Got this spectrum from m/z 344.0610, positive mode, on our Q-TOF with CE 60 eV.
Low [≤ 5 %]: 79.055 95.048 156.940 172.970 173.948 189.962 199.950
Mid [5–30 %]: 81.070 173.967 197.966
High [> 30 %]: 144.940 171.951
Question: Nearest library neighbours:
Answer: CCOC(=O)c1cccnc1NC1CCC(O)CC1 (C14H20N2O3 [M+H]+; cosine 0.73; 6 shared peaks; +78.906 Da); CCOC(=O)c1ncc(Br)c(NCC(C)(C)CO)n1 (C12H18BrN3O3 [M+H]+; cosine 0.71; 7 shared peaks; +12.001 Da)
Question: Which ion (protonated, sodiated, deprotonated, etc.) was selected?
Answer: [M+H]+
Question: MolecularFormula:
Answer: C13H18BrN3O3
Question: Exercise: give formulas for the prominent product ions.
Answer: 197.966 C6H5BrN3+, 173.967 C4H5BrN3+, 171.951 C4H3BrN3+, 81.070 C6H9+, 79.055 C6H7+
Question: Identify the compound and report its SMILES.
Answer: CCOC(=O)c1ncc(Br)c(NC2CC(O)C2(C)C)n1
Question: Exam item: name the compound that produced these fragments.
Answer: ethyl 5-bromo-4-[(3-hydroxy-2,2-dimethylcyclobutyl)amino]pyrimidine-2-carboxylate
